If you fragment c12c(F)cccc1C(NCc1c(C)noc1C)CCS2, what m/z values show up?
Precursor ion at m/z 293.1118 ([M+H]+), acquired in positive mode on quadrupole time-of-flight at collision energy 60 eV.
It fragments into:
S [30-100%]: 133.0455 [C9H6F+],134.0539 [C9H7F+]
M [5-30%]: 74.0181 [C3H6S+],77.0401,103.0549,135.0612 [C9H8F+],147.0254 [C9H7S+],152.0105
CCS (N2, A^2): 164.9
